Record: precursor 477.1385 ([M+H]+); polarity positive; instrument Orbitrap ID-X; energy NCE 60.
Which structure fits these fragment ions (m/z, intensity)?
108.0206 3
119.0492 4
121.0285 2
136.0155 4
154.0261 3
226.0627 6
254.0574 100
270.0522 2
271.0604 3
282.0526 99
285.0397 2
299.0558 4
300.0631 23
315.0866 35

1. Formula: C23H24O11
2. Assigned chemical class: Flavonoids / Flavonoid glycosides
3. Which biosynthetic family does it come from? Shikimates and Phenylpropanoids / Flavonoids
4. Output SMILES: COc1cc2oc(-c3ccc(OC4OC(CO)C(O)C(O)C4O)cc3)cc(=O)c2c(O)c1OC
5. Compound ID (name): Cirsimarin
6. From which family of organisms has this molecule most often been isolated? Asteraceae
